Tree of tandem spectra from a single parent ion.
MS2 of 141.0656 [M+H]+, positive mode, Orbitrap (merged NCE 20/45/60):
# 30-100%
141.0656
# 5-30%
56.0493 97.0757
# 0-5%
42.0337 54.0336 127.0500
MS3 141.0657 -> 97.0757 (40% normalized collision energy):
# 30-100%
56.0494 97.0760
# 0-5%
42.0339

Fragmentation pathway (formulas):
C6H9N2O2+ -(CO2)-> C5H9N2+
Formula	C6H8N2O2
Smiles	Cc1ncc(C(=O)O)n1C
